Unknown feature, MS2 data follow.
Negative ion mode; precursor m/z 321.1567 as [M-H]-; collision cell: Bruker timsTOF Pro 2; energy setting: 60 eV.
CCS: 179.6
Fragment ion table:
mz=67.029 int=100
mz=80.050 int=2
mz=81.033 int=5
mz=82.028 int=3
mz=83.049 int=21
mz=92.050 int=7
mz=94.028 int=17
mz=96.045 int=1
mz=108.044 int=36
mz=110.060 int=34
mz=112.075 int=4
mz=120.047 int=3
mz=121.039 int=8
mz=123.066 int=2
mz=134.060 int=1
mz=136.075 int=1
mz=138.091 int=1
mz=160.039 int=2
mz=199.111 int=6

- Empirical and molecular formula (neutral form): C15H22N4O4
- What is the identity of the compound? 5-(dimethylcarbamoyl)-1-[3-(1H-pyrazol-1-yl)propanoyl]piperidine-2-carboxylic acid
- Which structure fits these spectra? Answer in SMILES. CN(C)C(=O)C1CCC(C(=O)O)N(C(=O)CCn2cccn2)C1
